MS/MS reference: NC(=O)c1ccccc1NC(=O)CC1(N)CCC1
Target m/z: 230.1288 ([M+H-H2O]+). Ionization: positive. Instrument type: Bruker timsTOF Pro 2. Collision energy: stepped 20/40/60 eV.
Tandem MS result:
MZ	Relative intensity	annotation
161.071	100	C9H9N2O+
213.102	14	C13H13N2O+
120.046	11	C7H6NO+
92.051	10	C6H6N+
70.067	7	C4H8N+
77.039	6	C6H5+
156.084	5
214.095	5
Collision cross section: 151.4
